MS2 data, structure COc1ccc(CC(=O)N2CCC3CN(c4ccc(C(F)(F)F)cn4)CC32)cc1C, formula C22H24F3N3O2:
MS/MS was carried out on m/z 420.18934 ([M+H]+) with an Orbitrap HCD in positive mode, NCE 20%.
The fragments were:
420.18891(100%) 258.12076(18%) 135.08013(4%)
